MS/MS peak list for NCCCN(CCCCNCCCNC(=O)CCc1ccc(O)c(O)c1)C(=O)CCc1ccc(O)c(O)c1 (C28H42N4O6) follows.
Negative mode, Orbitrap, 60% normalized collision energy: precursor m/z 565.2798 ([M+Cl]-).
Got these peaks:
         m/z         Int.        label
      58.029         0.16
     109.029         0.15
     115.087         0.79
     121.029         0.72
     163.039         0.14
     243.218         0.15   C12H27N4O-
     365.254         1.00  C19H33N4O3-
     407.265         0.26  C21H35N4O4-
